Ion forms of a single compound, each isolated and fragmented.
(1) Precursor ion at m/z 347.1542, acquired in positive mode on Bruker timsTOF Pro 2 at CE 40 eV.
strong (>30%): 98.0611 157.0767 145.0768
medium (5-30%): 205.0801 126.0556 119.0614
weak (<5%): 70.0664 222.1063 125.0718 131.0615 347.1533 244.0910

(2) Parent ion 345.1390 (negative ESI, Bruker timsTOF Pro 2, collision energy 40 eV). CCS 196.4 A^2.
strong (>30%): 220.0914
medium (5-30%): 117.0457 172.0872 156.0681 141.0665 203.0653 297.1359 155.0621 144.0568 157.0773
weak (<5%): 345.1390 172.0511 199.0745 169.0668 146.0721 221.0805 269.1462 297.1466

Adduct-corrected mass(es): 346.1469 from 347.1542 as [M+H]+, 346.1463 from 345.1390 as [M-H]-.
FORMULA: C17H22N4O2S
FRAGMENTS: from the [M+H]+ precursor, 205.0801 C11H13N2S+, 157.0767 C10H9N2+, 145.0768 C9H9N2+, 126.0556 C6H8NO2+, 98.0611 C5H8NO+
SMILES: CSCCC(NC(=O)CN1CCCC1=O)c1nc2ccccc2[nH]1
